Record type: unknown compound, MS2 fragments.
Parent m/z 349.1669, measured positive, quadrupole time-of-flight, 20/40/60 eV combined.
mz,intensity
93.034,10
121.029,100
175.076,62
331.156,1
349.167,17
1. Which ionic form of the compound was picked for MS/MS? [M+H]+
2. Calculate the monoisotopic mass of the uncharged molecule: 348.1586
3. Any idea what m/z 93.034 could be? C6H5O+
4. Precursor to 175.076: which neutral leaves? C9H10N4
5. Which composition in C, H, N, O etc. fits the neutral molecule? C20H20N4O2
6. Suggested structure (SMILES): Cn1cnnc1-c1ccccc1NC(=O)c1ccc(OCC2CC2)cc1
7. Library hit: 4-(cyclopropylmethoxy)-N-[2-(4-methyl-4H-1,2,4-triazol-3-yl)phenyl]benzamide
